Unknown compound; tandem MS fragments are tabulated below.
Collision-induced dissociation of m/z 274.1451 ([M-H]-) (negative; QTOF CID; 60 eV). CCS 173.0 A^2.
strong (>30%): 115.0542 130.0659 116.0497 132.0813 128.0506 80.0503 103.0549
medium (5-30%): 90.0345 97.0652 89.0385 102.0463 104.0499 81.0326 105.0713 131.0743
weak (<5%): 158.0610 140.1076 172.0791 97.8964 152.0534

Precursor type [M-H]-; M(neutral) = 274.1451 + 1.0073 = 275.1524 Da.
Accurate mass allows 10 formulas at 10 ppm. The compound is C16H21NO3 (+0.8 ppm, 7 rings plus double bonds).
Assigned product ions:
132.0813 C9H10N-, loss of C7H10O3
130.0659 C9H8N-, loss of C7H12O3
128.0506 C9H6N-, loss of C7H14O3
116.0497 C8H6N-, loss of C8H14O3
115.0542 C9H7-, loss of C7H13NO3
103.0549 C8H7-, loss of C8H13NO3
97.0652 C6H9O-, loss of C10H11NO2
90.0345 C6H4N-, loss of C10H16O3
80.0503 C5H6N-, loss of C11H14O3
Pieces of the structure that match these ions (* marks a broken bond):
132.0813 *c1cccc2c1CCCN2*
130.0659 *c1cccc2c1CCCN2*
128.0506 *c1cccc2c1CCCN2*
97.0652 *C(=O)CC(C)(C)C
Answer: C16H21NO3, C(=O)(O)c1cccc2c1CCCN2C(=O)CC(C)(C)C
